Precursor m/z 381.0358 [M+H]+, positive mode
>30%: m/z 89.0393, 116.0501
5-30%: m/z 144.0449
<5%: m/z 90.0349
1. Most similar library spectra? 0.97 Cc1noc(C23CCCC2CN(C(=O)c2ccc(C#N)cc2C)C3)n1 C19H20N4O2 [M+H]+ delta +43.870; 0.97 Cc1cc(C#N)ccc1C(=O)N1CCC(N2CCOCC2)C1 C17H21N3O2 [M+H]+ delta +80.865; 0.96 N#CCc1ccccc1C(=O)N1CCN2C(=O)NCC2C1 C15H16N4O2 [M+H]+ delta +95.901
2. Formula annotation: C18H13BrN4O
3. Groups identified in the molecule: amide; nitrile; benzene ring; pyrazole; aryl bromide
4. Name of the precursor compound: N-[1-(2-bromophenyl)-1H-pyrazol-4-yl]-4-cyano-2-methylbenzamide
5. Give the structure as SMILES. Cc1cc(C#N)ccc1C(=O)Nc1cnn(-c2ccccc2Br)c1
6. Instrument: Bruker timsTOF Pro 2
7. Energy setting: 60 eV
8. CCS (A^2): 191.0
